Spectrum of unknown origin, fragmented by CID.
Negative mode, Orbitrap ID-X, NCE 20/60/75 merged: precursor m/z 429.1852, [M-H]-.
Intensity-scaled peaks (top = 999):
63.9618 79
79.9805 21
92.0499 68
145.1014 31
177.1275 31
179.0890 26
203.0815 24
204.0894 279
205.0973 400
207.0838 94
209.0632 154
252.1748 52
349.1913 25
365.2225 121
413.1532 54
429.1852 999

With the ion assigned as [M-H]-, the free molecule has mass 429.1852 + 1.0073 = 430.1925.
Considering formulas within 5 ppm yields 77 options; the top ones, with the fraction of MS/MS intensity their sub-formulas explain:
C23H30N2O4S -0.4 ppm, 96%
C18H31ClN6O2S +1.6 ppm, 86%
C16H30N8O2S2 -1.9 ppm, 96%
C17H31N6O3PS +2.0 ppm, 86%
Fragment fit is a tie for C23H30N2O4S and C16H30N8O2S2. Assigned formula C23H30N2O4S (-0.4 ppm, RDBE 10).
Peak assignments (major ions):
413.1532 C22H25N2O4S-, loss of CH4
209.0632 C11H13O2S-, loss of C12H16N2O2
207.0838 C12H15OS-, loss of C11H14N2O3
205.0973 C11H13N2O2-, loss of C12H16O2S
204.0894 C11H12N2O2-, loss of C12H17O2S
145.1014 C11H13-, loss of C12H16N2O4S
92.0499 C6H6N-, loss of C17H23NO4S
63.9618 O2S-, loss of C23H29N2O2
Fragment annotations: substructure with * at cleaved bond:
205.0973 *Nc1ccc(C(=O)N2CCOCC2)cc1
204.0894 *Nc1ccc(C(=O)N2CCOCC2)cc1
92.0499 *Nc1ccc(*)cc1
The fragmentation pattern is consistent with Cc1cc(C(C)(C)C)cc(S(=O)(=O)Nc2ccc(C(=O)N3CCOCC3)cc2)c1C, formula C23H30N2O4S.
